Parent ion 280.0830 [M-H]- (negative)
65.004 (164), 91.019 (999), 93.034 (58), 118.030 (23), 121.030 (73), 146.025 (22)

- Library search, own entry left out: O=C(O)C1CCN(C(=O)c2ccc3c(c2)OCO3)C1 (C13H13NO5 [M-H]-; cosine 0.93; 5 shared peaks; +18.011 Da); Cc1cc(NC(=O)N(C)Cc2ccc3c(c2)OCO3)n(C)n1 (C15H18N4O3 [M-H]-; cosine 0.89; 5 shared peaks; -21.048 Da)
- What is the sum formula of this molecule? C13H15NO6
- Assign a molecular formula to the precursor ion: C13H14NO6-
- Main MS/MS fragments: 121.030 C7H5O2-, 91.019 C6H3O-, 65.004 C4HO-
- Equivalents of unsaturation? 7
- Which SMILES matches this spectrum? COCCC(NC(=O)c1ccc2c(c1)OCO2)C(=O)O
- MS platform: Bruker timsTOF Pro 2
- Collision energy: 60 eV
- CCS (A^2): 170.3
